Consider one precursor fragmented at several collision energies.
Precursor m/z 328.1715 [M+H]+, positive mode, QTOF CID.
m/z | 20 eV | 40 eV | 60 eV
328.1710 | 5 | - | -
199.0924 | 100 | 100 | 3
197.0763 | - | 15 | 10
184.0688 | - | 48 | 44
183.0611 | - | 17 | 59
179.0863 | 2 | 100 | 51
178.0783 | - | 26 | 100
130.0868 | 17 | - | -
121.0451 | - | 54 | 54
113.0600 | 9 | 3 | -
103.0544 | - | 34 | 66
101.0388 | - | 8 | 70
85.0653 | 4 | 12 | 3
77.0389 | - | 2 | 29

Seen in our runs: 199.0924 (C14H12F+) tops the low-energy scan, 178.0783 (C11H11FO+) tops the high-energy scan.
fragments: 199.0924 C14H12F+, 197.0763 C14H10F+, 178.0783 C11H11FO+, 130.0868 C6H12NO2+, 121.0451 C8H6F+, 103.0544 C8H7+, 101.0388 C8H5+, 85.0653 C5H9O+
formula: C20H22FNO2
smiles: O=C(NC(Cc1ccc(F)cc1)c1ccccc1)C1CCOCC1
name: N-[2-(4-fluorophenyl)-1-phenylethyl]oxane-4-carboxamide
